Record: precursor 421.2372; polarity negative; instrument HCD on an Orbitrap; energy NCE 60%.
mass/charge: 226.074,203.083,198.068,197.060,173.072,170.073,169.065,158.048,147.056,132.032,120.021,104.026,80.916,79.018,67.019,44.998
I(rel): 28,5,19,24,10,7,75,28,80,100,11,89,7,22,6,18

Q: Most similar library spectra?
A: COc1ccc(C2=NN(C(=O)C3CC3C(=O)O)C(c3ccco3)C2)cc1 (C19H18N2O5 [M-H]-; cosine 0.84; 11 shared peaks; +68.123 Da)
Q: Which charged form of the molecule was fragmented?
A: [M+Cl]-
Q: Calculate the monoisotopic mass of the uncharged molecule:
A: 386.2682
Q: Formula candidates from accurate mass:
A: C12H32F2N10O2 (+0.1 ppm), C22H34N4O2 (-1.0 ppm), C13H36FN8O2P (-1.3 ppm), C21H38O6 (+2.5 ppm), C19H35FN4O3 (-3.9 ppm); 13 CHNOPSFCl formulas within 5 ppm
Q: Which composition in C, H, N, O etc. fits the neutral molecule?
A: C22H34N4O2
